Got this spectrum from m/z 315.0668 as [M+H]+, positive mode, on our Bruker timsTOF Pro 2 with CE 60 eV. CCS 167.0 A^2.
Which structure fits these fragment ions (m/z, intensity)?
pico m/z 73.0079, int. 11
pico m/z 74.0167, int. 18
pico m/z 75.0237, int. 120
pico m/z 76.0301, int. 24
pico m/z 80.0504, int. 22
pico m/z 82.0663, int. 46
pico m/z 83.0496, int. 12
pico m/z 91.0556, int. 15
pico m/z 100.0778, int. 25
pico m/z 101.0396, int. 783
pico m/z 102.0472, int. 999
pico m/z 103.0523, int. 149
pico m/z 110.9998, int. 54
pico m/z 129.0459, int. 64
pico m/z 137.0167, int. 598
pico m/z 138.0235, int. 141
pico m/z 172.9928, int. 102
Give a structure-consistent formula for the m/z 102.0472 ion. C8H6+. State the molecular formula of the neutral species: C14H16Cl2N2O2. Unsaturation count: 7. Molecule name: 1-[(1R)-1-(2,5-dichlorophenyl)ethyl]-3-(1-hydroxypent-4-yn-2-yl)urea. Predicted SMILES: C#CCC(CO)NC(=O)NC(C)c1cc(Cl)ccc1Cl.
